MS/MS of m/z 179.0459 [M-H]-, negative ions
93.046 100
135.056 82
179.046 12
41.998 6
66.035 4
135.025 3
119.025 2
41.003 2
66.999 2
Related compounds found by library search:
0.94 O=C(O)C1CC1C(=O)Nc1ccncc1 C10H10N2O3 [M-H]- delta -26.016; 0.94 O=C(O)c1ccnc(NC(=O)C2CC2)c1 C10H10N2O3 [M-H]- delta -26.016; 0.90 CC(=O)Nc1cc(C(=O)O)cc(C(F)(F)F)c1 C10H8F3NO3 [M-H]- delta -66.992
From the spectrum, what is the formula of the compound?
C8H8N2O3
Looking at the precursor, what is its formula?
C8H7N2O3-
What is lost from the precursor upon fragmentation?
CO2 (carbon dioxide) to 135.056
Name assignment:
5-acetamidopyridine-2-carboxylic acid
Enter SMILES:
CC(=O)Nc1ccc(C(=O)O)nc1
Instrument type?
Orbitrap ID-X, MSn scans merged into one pseudo-MS2
Energy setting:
stepped or merged NCE 15/20/40/60
